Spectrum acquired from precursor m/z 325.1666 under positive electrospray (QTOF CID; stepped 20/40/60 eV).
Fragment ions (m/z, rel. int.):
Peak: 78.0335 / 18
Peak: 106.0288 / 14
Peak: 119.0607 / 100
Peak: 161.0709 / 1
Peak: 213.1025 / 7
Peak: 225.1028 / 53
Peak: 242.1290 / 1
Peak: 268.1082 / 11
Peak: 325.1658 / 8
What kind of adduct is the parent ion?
[M+H]+
Fragment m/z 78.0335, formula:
C5H4N+
Empirical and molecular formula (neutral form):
C18H20N4O2
What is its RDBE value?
11
What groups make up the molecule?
amide; urea; benzene ring; pyridine
What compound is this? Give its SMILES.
C=CCNC(=O)NCc1ccc(N(C)C(=O)c2ccncc2)cc1
